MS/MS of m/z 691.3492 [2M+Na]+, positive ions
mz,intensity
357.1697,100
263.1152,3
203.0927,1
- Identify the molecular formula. C20H22N4O
- Exam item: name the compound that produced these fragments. N-[1-(naphthalen-2-yl)ethyl]-2-[3-(1H-pyrazol-1-yl)azetidin-1-yl]acetamide
- Best-matching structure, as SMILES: CC(NC(=O)CN1CC(n2cccn2)C1)c1ccc2ccccc2c1
- Which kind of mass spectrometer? Bruker timsTOF Pro 2
- CE: 60 eV
- Collision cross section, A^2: 251.3
